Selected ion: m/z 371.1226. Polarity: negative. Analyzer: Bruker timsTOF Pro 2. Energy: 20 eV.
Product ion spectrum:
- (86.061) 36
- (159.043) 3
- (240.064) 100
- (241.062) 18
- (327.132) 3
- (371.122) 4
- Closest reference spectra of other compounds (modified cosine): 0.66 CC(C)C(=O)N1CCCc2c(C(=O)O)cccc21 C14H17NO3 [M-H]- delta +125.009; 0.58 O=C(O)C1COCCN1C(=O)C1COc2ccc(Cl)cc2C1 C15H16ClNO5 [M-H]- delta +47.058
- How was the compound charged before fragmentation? [M-H]-
- Exact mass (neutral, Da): 372.1297
- What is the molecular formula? C17H19F3N2O4
- Main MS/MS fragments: 327.132 C16H18F3N2O2-, 240.064 C12H9F3NO-, 86.061 C4H8NO-
- Annotated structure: CC(C)(C(=O)O)C(=O)NC1CC(=O)N(Cc2ccccc2C(F)(F)F)C1
